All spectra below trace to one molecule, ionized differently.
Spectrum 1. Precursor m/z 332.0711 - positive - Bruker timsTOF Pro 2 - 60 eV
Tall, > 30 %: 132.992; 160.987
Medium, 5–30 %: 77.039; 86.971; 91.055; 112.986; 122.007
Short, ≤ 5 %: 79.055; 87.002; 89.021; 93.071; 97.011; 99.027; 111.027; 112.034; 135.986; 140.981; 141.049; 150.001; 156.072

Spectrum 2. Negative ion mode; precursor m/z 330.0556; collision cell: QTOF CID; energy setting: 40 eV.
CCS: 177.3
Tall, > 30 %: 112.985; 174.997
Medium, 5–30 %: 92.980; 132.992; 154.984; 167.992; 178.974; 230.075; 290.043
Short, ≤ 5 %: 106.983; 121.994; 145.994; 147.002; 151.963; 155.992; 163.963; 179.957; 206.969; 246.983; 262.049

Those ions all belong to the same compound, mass 331.0638 from 332.0711 as [M+H]+, 331.0629 from 330.0556 as [M-H]-.
{"formula": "C13H15F2N3OS2", "fragments": "from the [M+H]+ precursor, 160.987 C6H3F2OS+; 140.981 C6H2FOS+; 132.992 C5H3F2S+; 97.011 C5H5S+", "smiles": "CC(C)(C)c1nnc(CNC(=O)c2ccsc2C(F)F)s1"}
